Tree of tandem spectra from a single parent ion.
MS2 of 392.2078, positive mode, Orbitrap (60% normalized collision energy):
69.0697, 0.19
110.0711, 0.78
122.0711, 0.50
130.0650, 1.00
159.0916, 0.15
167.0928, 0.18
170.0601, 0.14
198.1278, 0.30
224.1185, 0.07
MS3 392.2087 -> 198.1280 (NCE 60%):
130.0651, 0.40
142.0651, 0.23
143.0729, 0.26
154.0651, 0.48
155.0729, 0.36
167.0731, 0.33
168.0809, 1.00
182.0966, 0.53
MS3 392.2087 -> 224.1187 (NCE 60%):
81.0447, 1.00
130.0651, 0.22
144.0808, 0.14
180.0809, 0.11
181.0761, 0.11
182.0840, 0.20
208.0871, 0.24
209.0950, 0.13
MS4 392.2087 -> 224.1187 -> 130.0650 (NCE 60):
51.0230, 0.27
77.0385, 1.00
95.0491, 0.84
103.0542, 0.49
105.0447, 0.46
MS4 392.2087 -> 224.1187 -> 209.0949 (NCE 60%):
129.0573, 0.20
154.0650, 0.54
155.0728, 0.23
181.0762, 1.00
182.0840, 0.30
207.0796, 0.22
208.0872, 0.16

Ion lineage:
C22H26N5O2+ -(C8H10N4O2)-> C14H16N+
C22H26N5O2+ -(C8H12N2O2)-> C14H14N3+ -(C5H6N2)-> C9H8N+
C22H26N5O2+ -(C8H12N2O2)-> C14H14N3+ -(CH3)-> C13H11N3+
Which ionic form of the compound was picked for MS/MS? [M+H]+. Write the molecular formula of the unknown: C22H25N5O2. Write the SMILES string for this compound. C=CC(C)(C)C12CC3C(=O)NC(Cc4cnc[nH]4)C(=O)N3C1Nc1ccccc12. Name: 3,12-Dihydroroquefortine. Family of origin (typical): Trichocomaceae.
